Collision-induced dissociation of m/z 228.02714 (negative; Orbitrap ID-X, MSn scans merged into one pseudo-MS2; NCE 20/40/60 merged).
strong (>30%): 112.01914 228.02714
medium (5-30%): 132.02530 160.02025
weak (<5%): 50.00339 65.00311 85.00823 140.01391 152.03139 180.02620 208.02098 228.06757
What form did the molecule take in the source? [M-H]-
What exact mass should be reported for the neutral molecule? 229.0351
What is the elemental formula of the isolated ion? C10H5F3NO2-
Label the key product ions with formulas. 208.02098 C10H4F2NO2-, 160.02025 C9H3FNO-, 140.01391 C9H2NO-, 112.01914 C8H2N-
Peak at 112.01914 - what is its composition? C8H2N-
Determine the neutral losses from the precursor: FH (hydrogen fluoride) to 208.02098
What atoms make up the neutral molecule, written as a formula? C10H6F3NO2
In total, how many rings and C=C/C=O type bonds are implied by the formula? 7
To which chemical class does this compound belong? Phenylpropanoids and polyketides / Coumarins and derivatives
Annotated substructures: aniline nitrogen, benzene ring, trifluoromethyl
Resolved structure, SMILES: c12cc(N)ccc1c(C(F)(F)F)cc(=O)o2
